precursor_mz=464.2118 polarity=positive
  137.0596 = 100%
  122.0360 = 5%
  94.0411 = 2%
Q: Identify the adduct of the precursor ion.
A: [M+NH4]+
Q: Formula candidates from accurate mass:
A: C20H30O11 (-1.9 ppm), C20H21F3N8O (-2.4 ppm), C20H27ClN8S (+2.7 ppm); 104 CHNOPSFCl formulas within 5 ppm
Q: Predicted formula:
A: C20H30O11
Q: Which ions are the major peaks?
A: 137.0596 C8H9O2+, 122.0360 C7H6O2+
Q: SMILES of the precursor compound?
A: CCC(C)(O)C(O)C(=O)OCc1ccc(OC2OC(CO)C(O)C(O)C2O)c(OC)c1
Q: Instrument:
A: Orbitrap ID-X
Q: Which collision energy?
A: merged NCE 15/20/30/60
